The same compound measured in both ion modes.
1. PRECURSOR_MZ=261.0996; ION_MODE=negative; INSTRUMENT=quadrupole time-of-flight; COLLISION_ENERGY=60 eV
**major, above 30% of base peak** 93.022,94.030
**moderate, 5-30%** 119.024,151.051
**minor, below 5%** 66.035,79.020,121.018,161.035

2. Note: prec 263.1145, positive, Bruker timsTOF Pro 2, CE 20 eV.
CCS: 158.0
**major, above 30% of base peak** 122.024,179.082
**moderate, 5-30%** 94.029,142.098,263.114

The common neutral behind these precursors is 262.1069 from 261.0996 as [M-H]-, 262.1072 from 263.1145 as [M+H]+.
formula: C12H14N4O3
fragments: from the [M-H]- precursor, 151.051 C7H7N2O2-, 119.024 C6H3N2O-, 94.030 C5H4NO-, 66.035 C4H4N-
smiles: Cc1noc(C(C)N(C)C(=O)c2ccc(O)cn2)n1
